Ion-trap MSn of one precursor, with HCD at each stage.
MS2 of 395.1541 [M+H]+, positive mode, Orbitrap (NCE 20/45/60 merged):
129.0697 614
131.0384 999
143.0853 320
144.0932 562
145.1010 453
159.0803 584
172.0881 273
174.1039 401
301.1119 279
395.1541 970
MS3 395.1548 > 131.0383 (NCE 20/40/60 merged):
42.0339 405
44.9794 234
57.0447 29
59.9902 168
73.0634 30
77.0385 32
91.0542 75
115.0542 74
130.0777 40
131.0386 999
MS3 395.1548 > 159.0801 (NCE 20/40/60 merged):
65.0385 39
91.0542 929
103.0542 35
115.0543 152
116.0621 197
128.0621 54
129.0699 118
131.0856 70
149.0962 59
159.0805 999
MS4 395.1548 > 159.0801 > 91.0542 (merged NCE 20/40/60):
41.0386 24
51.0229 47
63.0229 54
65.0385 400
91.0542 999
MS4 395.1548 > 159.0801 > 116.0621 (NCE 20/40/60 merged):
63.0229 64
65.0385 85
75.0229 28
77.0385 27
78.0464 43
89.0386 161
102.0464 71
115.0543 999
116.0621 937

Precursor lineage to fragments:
C21H23N4O2S+ -(C18H16O2)-> C3H7N4S+
C21H23N4O2S+ -(C10H12N4OS)-> C11H11O+ -(C4H4O)-> C7H7+
C21H23N4O2S+ -(C10H12N4OS)-> C11H11O+ -(C2H3O)-> C9H8+
1. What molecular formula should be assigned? C21H22N4O2S
2. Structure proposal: Nn1c(COc2ccccc2)nnc1SCC(=O)c1ccc2c(c1)CCCC2
